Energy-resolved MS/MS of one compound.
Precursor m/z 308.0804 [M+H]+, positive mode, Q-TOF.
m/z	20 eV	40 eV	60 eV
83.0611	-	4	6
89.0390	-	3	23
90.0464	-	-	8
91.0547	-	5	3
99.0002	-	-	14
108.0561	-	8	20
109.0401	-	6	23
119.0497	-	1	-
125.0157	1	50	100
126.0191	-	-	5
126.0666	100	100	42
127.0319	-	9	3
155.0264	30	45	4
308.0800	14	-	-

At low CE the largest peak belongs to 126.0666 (C5H8N3O+); by high CE, 125.0157 (C7H6Cl+) is largest.
Formula	C14H14ClN3O3
Smiles	COc1cccc(Cl)c1CC(=O)Nc1cc(C)[nH]c(=O)n1
